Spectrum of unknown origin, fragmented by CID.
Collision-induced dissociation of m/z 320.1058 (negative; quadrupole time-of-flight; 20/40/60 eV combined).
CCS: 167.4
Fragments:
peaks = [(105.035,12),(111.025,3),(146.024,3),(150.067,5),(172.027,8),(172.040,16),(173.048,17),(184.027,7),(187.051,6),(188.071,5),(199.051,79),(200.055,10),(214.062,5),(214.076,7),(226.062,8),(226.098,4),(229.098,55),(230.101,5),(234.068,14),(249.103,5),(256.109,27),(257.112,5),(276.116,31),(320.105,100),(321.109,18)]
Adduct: [M-H]-
Neutral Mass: 321.1125
Fragments: 276.116 C14H15FN3O2-, 256.109 C14H14N3O2-, 199.051 C11H7N2O2-
Formula: C15H16FN3O4
Rdbe: 9
Groups: carboxylic acid, amide, methoxy, benzene ring, pyrazole, aryl fluoride
Smiles: COc1ccc(C(=O)Nc2cnn(C(C)(C)C(=O)O)c2)c(F)c1
Name: 2-[4-(2-fluoro-4-methoxybenzamido)-1H-pyrazol-1-yl]-2-methylpropanoic acid
